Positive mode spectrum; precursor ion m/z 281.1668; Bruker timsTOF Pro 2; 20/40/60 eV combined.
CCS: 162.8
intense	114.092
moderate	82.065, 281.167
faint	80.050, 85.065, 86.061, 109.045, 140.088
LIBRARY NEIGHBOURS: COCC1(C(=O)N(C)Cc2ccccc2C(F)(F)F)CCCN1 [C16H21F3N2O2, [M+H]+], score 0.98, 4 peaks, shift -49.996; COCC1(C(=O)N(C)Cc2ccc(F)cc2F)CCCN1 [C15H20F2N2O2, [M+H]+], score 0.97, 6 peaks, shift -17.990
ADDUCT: [M+H]+
NEUTRAL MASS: 280.1587
CANDIDATE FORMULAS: C12H22F2N2O3 (-1.2 ppm), C15H21FN2O2 (+2.9 ppm), C18H20N2O (+7.0 ppm); 13 CHNOPSFCl formulas within 10 ppm
FORMULA: C15H21FN2O2
DIAGNOSTIC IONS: 109.045 = fluorobenzyl
SMILES: COCC1(C(=O)N(C)Cc2ccccc2F)CCCN1
